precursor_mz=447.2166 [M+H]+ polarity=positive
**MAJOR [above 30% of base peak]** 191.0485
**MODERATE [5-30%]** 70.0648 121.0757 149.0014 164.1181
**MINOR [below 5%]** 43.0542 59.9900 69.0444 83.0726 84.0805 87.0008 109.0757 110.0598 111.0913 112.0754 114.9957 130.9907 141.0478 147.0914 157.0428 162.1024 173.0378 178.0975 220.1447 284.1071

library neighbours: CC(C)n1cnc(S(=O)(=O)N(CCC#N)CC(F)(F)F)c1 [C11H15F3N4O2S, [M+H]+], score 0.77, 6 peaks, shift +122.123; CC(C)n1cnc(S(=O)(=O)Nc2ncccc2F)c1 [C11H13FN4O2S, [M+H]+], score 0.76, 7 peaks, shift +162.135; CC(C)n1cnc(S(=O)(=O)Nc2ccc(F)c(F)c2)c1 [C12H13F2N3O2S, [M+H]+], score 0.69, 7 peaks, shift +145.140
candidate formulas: C16H37Cl2N6O2P (+0.1 ppm), C21H30N6O3S (-1.5 ppm), C18H31FN6O4S (-4.1 ppm), C18H37ClFN2O5P (-4.4 ppm); 82 CHNOPSFCl formulas within 5 ppm
formula: C21H30N6O3S
rdbe: 10
smiles: CC(C)n1cnc(S(=O)(=O)N2CCCC(C(=O)N3CCN(c4ccccn4)CC3)C2)c1
name: 1-(1-{[1-(PROPAN-2-YL)-1H-IMIDAZOL-4-YL]SULFONYL}PIPERIDINE-3-CARBONYL)-4-(PYRIDIN-2-YL)PIPERAZINE
instrument: Orbitrap ID-X
collision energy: NCE 60
